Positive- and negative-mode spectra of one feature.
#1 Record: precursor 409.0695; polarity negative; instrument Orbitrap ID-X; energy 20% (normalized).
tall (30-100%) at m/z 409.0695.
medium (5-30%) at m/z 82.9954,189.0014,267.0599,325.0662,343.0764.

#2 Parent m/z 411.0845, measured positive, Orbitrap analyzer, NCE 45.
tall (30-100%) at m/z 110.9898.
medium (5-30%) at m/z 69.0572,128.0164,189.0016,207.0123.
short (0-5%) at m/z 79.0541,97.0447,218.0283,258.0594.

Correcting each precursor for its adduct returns 410.0768 from 409.0695 as [M-H]-; 410.0772 from 411.0845 as [M+H]+.
- Molecular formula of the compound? C18H19FN2O4S2
- Annotated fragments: from the [M+H]+ precursor, 189.0016 C7H6FO3S+; 128.0164 C5H6NOS+; 110.9898 C5H3OS+; 97.0447 C6H6F+; 69.0572 C4H7N+
- Structure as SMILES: S(=O)(=O)(c1cc(F)ccc1OC)N1CC2CC1CC2NC(=O)c1cccs1
